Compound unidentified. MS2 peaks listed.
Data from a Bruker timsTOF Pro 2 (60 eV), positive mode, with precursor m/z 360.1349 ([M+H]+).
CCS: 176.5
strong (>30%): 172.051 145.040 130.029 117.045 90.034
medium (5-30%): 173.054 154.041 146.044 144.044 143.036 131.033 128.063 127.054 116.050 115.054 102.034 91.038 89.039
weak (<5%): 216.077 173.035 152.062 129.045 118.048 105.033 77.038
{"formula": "C21H17N3O3", "smiles": "O=C(NCCOc1ccc2ccccc2c1)c1n[nH]c(=O)c2ccccc12"}
